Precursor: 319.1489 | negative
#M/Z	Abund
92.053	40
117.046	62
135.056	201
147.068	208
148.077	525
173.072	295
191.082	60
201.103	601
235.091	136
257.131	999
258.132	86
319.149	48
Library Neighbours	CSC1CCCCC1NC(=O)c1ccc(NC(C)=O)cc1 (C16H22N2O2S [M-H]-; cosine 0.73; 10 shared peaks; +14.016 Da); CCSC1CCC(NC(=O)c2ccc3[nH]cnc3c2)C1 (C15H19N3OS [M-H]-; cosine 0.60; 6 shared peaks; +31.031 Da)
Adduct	[M-H]-
Formula	C17H24N2O2S
Fragments	257.131 C15H17N2O2-, 201.103 C12H13N2O-, 173.072 C10H9N2O-, 148.077 C9H10NO-, 147.068 C9H9NO-
Name	N-[2-(ethylsulfanyl)cyclopentyl]-3-propanamidobenzamide
Smiles	CCSC1CCCC1NC(=O)c1cccc(NC(=O)CC)c1
Instrument	Bruker timsTOF Pro 2
Collision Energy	40 eV
Ccs	183.5
